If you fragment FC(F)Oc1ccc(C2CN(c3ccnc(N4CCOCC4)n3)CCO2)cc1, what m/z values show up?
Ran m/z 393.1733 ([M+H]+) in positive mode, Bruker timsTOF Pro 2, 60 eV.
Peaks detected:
163.099:999 303.105:906[C15H13F2N4O+] 210.103:863[C13H12N3+] 120.056:801[C6H6N3+] 93.045:791 317.121:644[C16H15F2N4O+] 211.109:630 135.070:615 278.110:577[C14H14F2N3O+] 95.061:566 136.085:557[C7H10N3+] 149.083:529 122.072:459 161.083:410 207.125:402 322.136:381 119.051:374 164.090:364 238.107:363 94.042:343
CCS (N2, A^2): 192.7
